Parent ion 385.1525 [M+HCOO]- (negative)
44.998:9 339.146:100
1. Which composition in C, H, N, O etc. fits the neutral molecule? C18H20N4O3
2. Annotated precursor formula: C19H21N4O5-
3. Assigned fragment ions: 339.146 C18H19N4O3-
4. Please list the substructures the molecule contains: amide; alcohol; benzene ring; pyrazole
5. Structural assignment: Cc1noc(C)c1CC(=O)NCC(O)c1ccc(-n2cccn2)cc1
6. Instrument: Orbitrap ID-X
7. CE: NCE 15
